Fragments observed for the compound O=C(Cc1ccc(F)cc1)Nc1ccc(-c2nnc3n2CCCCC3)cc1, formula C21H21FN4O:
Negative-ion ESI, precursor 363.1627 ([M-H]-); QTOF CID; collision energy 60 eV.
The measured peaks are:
m/z 89.044 0.16 / 109.045 0.61 / 117.045 1.00 / 135.023 0.20 / 135.025 0.47
